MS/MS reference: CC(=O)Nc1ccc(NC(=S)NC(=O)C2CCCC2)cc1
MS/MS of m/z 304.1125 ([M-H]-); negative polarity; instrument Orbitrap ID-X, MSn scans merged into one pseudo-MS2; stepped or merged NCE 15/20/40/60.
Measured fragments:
- Abundant, over 30%: 57.976,117.046,149.018,158.036,173.059,191.028,270.124
- Less abundant, 5 to 30%: 112.076,159.056,245.129,304.112
- Low abundance, up to 5%: 130.041,149.072,174.067
